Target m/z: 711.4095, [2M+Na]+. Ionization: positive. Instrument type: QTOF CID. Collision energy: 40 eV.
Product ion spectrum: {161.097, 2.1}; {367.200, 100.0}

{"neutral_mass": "344.2100", "formula": "C20H28N2O3", "rdbe": "8", "smiles": "CN(C(=O)c1ccccc1NC(=O)C1CCOCC1)C1CCCCC1"}
